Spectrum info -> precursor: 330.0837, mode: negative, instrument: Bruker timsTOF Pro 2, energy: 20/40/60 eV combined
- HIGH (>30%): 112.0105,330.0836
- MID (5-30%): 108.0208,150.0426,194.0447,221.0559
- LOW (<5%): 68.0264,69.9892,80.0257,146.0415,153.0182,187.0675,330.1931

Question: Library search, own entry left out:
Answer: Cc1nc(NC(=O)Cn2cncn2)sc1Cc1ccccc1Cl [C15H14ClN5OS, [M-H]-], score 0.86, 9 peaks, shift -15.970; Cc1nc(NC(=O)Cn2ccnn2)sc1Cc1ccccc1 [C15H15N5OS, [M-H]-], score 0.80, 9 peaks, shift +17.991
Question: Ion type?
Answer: [M-H]-
Question: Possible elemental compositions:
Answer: C12H15F2N5O2S (-1.4 ppm), C15H14FN5OS (+2.0 ppm), C7H10F5N9O (-5.6 ppm), C12H20F3NO2S2 (+6.7 ppm); 63 CHNOPSFCl formulas within 10 ppm
Question: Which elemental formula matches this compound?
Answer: C15H14FN5OS
Question: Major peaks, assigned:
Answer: 221.0559 C11H10FN2S-, 194.0447 C10H9FNS-, 112.0105 C4H4N2S-, 108.0208 C4H2N3O-
Question: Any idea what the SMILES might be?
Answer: Cc1nc(NC(=O)Cn2cncn2)sc1Cc1cccc(F)c1
Question: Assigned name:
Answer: N-{5-[(3-fluorophenyl)methyl]-4-methyl-1,3-thiazol-2-yl}-2-(1H-1,2,4-triazol-1-yl)acetamide
